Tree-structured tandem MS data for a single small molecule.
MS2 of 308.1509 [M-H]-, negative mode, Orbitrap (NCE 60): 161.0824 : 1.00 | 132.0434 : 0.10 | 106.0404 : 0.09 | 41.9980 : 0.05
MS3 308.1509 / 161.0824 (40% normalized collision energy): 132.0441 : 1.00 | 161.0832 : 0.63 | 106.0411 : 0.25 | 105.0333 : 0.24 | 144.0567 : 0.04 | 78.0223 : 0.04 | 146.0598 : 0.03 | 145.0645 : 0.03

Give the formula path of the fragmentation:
C17H18N5O-, minus C9H9NO gives C8H9N4-
Q: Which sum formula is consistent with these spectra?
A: C17H19N5O
Q: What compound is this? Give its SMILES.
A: CCc1nc2c(NC(=O)NCCc3ccccc3)cccn2n1
Q: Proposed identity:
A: 3-{2-ETHYL-[1,2,4]TRIAZOLO[1,5-A]PYRIDIN-8-YL}-1-(2-PHENYLETHYL)UREA
